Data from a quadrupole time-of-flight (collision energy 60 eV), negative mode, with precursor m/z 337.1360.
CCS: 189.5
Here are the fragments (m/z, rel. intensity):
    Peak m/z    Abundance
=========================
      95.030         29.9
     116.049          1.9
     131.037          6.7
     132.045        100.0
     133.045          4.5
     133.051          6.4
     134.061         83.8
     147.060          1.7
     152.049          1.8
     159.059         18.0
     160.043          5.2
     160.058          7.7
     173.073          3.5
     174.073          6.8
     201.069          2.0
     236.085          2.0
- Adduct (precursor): [M-H]-
- What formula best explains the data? C20H19FN2O2
- Structure, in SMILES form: O=C(c1cc2c([nH]c1=O)CCC2)N1CC=C(c2ccc(F)cc2)CC1
